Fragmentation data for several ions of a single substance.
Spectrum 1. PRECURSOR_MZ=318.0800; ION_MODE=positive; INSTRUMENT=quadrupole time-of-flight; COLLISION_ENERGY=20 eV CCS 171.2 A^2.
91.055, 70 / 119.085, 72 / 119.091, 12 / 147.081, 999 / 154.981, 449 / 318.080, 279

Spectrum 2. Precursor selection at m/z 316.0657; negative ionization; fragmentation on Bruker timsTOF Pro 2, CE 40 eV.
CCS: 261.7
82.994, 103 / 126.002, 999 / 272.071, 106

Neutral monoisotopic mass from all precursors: 317.0727 from 318.0800 as [M+H]+, 317.0730 from 316.0657 as [M-H]-.
Chemical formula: C16H15NO4S. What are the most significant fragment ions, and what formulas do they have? from the [M-H]- precursor, 126.002 C5H4NOS-. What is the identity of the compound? 5-{[(3,4-dihydro-2H-1-benzopyran-4-yl)methyl]carbamoyl}thiophene-2-carboxylic acid. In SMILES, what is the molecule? c1cccc2c1C(CNC(=O)c1ccc(C(=O)O)s1)CCO2.
